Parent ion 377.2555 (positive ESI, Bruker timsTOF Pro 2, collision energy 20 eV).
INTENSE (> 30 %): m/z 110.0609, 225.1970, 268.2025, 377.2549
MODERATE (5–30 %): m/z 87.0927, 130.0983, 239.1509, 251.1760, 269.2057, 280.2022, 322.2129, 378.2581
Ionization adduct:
[M+H]+
Formula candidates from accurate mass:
C20H32N4O3 (+2.1 ppm), C18H29FN8 (-4.5 ppm), C17H33F5N2O (-8.2 ppm); 24 CHNOPSFCl formulas within 10 ppm
Neutral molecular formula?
C20H32N4O3
Equivalents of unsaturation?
7
Structural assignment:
N1(C(=O)NCc2cnc(CC)o2)CCN(C(=O)CCC2CCCCC2)CC1
Exam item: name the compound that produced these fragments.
4-(3-cyclohexylpropanoyl)-N-[(2-ethyl-1,3-oxazol-5-yl)methyl]piperazine-1-carboxamide
